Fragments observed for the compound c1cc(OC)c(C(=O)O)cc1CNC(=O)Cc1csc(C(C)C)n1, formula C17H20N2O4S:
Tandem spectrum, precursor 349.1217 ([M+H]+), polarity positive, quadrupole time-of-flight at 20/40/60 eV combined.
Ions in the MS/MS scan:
Intense (above 30% of base peak): 165.0555, 133.0291
Moderate (5-30%): 349.1220, 105.0338, 77.0387
Faint (below 5%): 331.1112, 140.0534
Ion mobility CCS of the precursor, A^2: 175.6
